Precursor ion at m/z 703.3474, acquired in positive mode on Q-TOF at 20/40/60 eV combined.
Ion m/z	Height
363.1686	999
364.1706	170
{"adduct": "[2M+Na]+", "formula": "C20H24N2O3", "fragments": "363.1686 C20H24N2NaO3+"}
